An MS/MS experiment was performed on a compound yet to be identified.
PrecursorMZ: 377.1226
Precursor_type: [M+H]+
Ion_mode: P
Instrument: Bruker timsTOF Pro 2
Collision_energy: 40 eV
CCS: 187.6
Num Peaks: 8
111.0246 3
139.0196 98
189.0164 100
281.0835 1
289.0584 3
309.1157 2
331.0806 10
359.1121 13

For [M+H]+ the neutral molecule weighs 377.1226 - 1.0073 = 376.1153.
Of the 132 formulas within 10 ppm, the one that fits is C18H15F3N4O2 (+1.6 ppm, RDBE 12).
Which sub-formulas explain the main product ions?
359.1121 C18H14F3N4O+, loss of water (H2O)
331.0806 C16H10F3N4O+, loss of C2H6O
189.0164 C8H4F3O2+, loss of C10H12N4
139.0196 C7H4FO2+, loss of C11H12F2N4
Candidate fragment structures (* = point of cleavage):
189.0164 *C(=O)c1ccc(OC(F)F)c(F)c1
139.0196 *Oc1ccc(C(*)=O)cc1F
The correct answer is 4-(difluoromethoxy)-N-[2-(3-ethyl-1H-1,2,4-triazol-5-yl)phenyl]-3-fluorobenzamide, C18H15F3N4O2, SMILES C(F)(F)Oc1ccc(C(=O)Nc2ccccc2-c2nc(CC)n[nH]2)cc1F.
